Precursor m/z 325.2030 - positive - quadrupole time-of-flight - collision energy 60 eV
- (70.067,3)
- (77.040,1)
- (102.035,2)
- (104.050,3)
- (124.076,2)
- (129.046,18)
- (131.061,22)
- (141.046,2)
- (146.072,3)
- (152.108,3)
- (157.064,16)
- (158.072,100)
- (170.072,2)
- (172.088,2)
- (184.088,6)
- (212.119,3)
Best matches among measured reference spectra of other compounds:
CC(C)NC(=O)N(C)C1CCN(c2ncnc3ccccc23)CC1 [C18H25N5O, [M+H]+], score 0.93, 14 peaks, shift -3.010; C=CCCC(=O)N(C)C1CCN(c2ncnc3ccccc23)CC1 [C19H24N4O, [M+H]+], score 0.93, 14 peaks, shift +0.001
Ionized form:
[M+H]+
Formula:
C19H24N4O
Interpreted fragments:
158.072 C9H8N3+, 131.061 C8H7N2+, 129.046 C8H5N2+
Name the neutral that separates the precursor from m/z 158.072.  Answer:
C10H17NO
Chemical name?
N-methyl-N-[1-(quinazolin-4-yl)piperidin-4-yl]cyclobutanecarboxamide
Structural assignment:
CN(C(=O)C1CCC1)C1CCN(c2ncnc3ccccc23)CC1
